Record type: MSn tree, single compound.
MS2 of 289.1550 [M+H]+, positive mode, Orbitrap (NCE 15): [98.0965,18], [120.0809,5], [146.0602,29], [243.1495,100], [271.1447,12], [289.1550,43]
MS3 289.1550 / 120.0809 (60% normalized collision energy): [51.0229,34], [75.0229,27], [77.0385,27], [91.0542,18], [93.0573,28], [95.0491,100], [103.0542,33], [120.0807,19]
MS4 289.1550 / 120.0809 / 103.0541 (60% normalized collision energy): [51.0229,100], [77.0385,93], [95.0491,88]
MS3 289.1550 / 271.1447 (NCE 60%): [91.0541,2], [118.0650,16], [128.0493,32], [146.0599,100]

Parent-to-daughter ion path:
C16H21N2O3+, minus C8H11NO3 gives C8H10N+, minus H3N gives C8H7+
C16H21N2O3+, minus H2O gives C16H19N2O2+
MolecularFormula:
C16H20N2O3
Annotation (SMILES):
O=C(NC1(C(=O)O)CCCCC1)N1CCc2ccccc21
